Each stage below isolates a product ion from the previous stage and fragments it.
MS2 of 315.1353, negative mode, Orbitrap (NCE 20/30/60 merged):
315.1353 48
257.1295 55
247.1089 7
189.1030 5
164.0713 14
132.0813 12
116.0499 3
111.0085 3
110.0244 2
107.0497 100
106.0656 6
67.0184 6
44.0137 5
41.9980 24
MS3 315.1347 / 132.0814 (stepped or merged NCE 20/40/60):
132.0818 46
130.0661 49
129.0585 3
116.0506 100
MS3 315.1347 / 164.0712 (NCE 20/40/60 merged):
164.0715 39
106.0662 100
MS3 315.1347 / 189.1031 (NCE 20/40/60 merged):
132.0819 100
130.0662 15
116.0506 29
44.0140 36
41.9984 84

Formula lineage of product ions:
C17H19N2O4-, minus C8H9NO4 gives C9H10N-
C17H19N2O4-, minus C8H9NO2 gives C9H10NO2-
C17H19N2O4-, minus C6H6O3 gives C11H13N2O-
What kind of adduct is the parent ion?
[M-H]-
Formula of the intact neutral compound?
C17H20N2O4
SMILES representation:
Cc1ccccc1OCC(=O)NCCCNC(=O)c1ccco1
